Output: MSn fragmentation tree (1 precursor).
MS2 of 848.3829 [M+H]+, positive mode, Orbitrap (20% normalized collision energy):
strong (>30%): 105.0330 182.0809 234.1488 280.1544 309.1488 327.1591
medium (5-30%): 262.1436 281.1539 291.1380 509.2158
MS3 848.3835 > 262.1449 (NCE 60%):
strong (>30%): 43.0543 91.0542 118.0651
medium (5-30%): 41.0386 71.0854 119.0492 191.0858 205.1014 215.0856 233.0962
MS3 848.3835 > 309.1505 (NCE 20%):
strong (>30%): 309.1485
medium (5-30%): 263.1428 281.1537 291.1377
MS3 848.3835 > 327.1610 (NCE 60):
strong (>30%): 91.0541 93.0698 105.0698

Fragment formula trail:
C46H58NO14+ -(C31H38O11)-> C15H20NO3+
FORMULA	C46H57NO14
CLASS	Lipids and lipid-like molecules / Prenol lipids
SMILES	CCCCCC(=O)NC(c1ccccc1)C(O)C(=O)OC1CC2(O)C(OC(=O)c3ccccc3)C3C4(OC(C)=O)COC4CC(O)C3(C)C(=O)C(OC(C)=O)C(=C1C)C2(C)C
NAME	Taxol C
